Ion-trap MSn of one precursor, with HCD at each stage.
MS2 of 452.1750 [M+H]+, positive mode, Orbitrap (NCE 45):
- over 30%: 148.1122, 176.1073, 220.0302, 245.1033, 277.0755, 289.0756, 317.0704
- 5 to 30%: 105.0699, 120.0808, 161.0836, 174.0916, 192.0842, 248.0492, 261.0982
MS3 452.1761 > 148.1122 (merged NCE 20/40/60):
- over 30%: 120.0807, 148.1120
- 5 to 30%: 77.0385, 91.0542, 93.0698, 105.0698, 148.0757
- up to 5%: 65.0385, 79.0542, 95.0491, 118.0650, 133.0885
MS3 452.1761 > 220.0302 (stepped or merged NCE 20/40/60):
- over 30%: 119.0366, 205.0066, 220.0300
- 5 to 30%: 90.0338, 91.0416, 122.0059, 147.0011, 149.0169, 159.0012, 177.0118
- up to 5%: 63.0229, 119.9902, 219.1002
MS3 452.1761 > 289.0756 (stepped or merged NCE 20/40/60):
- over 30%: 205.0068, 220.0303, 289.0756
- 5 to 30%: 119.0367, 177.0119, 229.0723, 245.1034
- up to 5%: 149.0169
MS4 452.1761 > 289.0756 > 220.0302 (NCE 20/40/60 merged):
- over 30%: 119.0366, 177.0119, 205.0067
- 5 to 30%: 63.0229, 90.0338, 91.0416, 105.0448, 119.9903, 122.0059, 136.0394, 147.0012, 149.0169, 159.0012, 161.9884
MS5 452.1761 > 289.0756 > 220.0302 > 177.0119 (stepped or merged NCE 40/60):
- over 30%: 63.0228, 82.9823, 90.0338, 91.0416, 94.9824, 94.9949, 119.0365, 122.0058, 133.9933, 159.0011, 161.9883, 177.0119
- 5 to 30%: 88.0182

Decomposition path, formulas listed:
C23H26N5O3S+ -(C13H12N4O3S)-> C10H14N+
C23H26N5O3S+ -(C10H13NO)-> C13H13N4O2S+
Neutral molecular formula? C23H25N5O3S
Output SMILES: CCN(C(=O)CSc1nc2cc(OC)c(OC)cc2c2nc(C)nn12)c1cccc(C)c1
